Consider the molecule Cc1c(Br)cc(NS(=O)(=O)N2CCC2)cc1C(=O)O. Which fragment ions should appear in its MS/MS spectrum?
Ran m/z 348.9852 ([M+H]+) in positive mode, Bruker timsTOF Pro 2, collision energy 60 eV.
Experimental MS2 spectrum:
103.042:999[C7H5N+] 181.960:401[C7H5BrN+] 182.968:337[C7H6BrN+] 154.951:329 102.034:231[C7H4N+] 182.944:209[C7H4BrO+] 183.976:188[C7H7BrN+] 76.031:127 130.030:92[C8H4NO+] 156.966:71[C6H6Br+] 75.022:65 106.065:60[C7H8N+] 77.039:49[C6H5+] 78.047:46 209.956:40[C8H5BrNO+] 120.045:34[C7H6NO+] 133.077:30 92.051:26 144.084:23 150.056:23[C8H8NO2+]
Ion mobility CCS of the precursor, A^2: 169.6
